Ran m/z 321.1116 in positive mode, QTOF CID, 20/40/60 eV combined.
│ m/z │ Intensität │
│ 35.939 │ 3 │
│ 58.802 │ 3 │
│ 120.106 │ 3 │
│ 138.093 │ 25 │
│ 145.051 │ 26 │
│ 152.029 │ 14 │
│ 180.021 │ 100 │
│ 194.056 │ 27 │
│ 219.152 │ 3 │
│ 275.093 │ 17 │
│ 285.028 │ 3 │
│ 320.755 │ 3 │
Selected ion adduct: [M+H]+. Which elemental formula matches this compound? C15H17ClN4O2. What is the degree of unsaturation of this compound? 9. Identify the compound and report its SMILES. CC1CN(C(=O)c2cn(-c3ccc(Cl)cc3)nn2)CC(C)O1.
